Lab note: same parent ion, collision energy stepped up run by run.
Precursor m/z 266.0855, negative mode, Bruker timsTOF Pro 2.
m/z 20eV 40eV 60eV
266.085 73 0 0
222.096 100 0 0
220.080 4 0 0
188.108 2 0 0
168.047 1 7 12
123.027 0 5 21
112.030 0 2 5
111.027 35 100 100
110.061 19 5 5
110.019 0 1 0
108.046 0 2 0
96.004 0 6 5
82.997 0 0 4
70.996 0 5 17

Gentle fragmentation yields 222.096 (C12H16NOS-) as the main ion, while stronger fragmentation makes 111.027 (C6H7S-) the main ion.
ADDUCT	[M-H]-
FRAGMENTS	222.096 C12H16NOS-, 168.047 C8H10NOS-, 123.027 C7H7S-, 111.027 C6H7S-, 110.061 C6H8NO-
FORMULA	C13H17NO3S
SMILES	Cc1cc(C(=O)N2CCCCC2C(=O)O)sc1C
NAME	(2R)-1-(4,5-dimethylthiophene-2-carbonyl)piperidine-2-carboxylic acid
